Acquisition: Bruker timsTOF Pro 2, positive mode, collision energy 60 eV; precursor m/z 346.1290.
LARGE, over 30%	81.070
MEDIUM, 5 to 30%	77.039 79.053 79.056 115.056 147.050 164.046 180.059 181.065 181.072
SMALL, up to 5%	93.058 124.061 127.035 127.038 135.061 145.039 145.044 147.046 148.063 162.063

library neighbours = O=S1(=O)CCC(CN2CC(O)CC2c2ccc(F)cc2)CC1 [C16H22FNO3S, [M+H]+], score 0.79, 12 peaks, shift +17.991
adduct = [M+H]+
formula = C16H21F2NO3S
fragments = 147.050 C6H11O2S+, 81.070 C6H9+, 77.039 C6H5+
diagnostic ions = 77.039 = phenyl
smiles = C1(O)CC(c2ccc(F)c(F)c2)N(CC2CCS(=O)(=O)CC2)C1
name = 4-{[2-(3,4-difluorophenyl)-4-hydroxypyrrolidin-1-yl]methyl}-1lambda6-thiane-1,1-dione
